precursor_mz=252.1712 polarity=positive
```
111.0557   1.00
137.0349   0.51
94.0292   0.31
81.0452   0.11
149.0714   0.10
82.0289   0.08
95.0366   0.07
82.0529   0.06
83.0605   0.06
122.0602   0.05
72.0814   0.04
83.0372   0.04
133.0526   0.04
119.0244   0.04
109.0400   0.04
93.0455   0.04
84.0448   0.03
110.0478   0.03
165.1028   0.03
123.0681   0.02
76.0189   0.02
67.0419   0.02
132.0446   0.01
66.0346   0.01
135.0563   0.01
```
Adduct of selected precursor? [M+H]+
Neutral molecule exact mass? 251.1634
Formulas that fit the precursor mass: C13H21N3O2 (+2.2 ppm), C11H26NO3P (-4.4 ppm), C12H26ClNO2 (-5.1 ppm), C8H22ClN7 (+5.6 ppm); 5 CHNOPSFCl formulas within 10 ppm
State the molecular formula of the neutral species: C13H21N3O2
For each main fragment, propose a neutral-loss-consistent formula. 137.0349 C6H5N2O2+, 111.0557 C5H7N2O+, 94.0292 C5H4NO+
Groups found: amide, primary amine, pyridine
Deduced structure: CCCOc1cncc(NC(=O)C(N)C(C)C)c1
MS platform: Bruker timsTOF Pro 2
Which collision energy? 60 eV
Collision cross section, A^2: 167.4
